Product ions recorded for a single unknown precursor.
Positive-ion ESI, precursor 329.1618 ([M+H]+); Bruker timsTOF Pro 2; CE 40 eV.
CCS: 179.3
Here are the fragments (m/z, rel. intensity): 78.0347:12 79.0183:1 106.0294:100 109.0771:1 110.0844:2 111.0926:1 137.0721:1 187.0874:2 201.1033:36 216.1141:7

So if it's [M+H]+, the molecule itself is 329.1618 - 1.0073 = 328.1545 Da.
We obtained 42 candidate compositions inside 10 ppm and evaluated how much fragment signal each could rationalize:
C14H21FN4O4 -0.5 ppm, 100%
C10H20N10OS +0.9 ppm, 100%
C17H20N4O3 +3.0 ppm, 100%
Tied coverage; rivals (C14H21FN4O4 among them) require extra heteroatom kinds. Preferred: C17H20N4O3, +3.0 ppm, RDBE 10.
Diagnostic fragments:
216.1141 C12H14N3O+, loss of C5H7NO2
201.1033 C12H13N2O+, loss of C5H8N2O2
106.0294 C6H4NO+, loss of C11H17N3O2
78.0347 C5H4N+, loss of C12H17N3O3
Fragment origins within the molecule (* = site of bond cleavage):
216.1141 *CN1CCCC(*)(Cc2nc(C3CC3)no2)C1
201.1033 *CC1(*)CCCN(Cc2ccc(C#N)o2)C1
106.0294 *Cc1ccc(C#N)o1
The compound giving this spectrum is 5-({3-[(3-cyclopropyl-1,2,4-oxadiazol-5-yl)methyl]-3-hydroxypiperidin-1-yl}methyl)furan-2-carbonitrile, C17H20N4O3, SMILES C1CN(Cc2ccc(C#N)o2)CC(O)(Cc2nc(C3CC3)no2)C1.
